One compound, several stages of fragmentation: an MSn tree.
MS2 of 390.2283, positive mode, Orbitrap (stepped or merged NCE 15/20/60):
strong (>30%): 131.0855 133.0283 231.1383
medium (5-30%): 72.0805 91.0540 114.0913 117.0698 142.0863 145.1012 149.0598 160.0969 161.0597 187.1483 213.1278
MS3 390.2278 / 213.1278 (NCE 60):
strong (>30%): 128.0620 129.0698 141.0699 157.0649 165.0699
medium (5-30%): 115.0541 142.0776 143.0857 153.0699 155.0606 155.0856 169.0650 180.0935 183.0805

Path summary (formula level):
C22H32NO5+, minus C7H15NO4 gives C15H17O+
adduct	[M+H-H2O]+
formula	C22H33NO6
name	Berkedrimane B
smiles	CC(=O)NC(C(=O)OC1CCC(C)(C)C2CC=C3C(=O)OCC3(O)C12C)C(C)C
